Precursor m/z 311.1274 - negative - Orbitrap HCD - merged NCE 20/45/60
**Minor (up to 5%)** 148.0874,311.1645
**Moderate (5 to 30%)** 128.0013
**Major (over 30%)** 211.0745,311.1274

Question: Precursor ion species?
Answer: [M-H]-
Question: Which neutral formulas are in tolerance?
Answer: C14H21ClN4O2 (-2.0 ppm), C7H17F5N6O2 (+4.4 ppm), C19H20O4 (-4.8 ppm); 20 CHNOPSFCl formulas within 5 ppm
Question: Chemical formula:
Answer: C14H21ClN4O2
Question: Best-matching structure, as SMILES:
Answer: CC(C)(C)OC(=O)N1CCC(Nc2cc(Cl)ncn2)CC1
